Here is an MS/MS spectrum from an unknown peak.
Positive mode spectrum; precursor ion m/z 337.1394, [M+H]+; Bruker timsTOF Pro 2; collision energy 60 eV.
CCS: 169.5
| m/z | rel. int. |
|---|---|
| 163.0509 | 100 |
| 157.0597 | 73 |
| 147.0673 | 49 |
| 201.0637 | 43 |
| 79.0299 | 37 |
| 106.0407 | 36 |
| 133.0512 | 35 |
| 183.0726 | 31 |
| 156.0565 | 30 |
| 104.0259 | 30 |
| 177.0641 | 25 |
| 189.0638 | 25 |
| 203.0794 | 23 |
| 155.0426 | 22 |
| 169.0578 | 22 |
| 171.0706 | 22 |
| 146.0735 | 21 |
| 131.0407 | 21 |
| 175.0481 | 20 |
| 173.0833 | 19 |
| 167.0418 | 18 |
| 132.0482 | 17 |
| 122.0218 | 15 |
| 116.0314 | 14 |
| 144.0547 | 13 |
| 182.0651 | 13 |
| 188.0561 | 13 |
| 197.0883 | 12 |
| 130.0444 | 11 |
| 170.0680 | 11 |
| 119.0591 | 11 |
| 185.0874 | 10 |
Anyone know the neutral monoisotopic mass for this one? 336.1310
What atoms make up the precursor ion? C15H16F3N6+
Product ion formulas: 201.0637 C9H8F3N2+, 147.0673 C7H7N4+, 133.0512 C6H5N4+, 106.0407 C5H4N3+, 79.0299 C4H3N2+
Note: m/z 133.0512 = C6H5N4+
Identify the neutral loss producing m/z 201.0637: C6H8N4
Chemical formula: C15H15F3N6
Equivalents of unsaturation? 10
Which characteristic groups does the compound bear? aniline nitrogen, nitrile, piperidine, imidazole, trifluoromethyl
Structure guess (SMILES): Cn1cc(C(F)(F)F)nc1C1CCCN(c2nccnc2C#N)C1
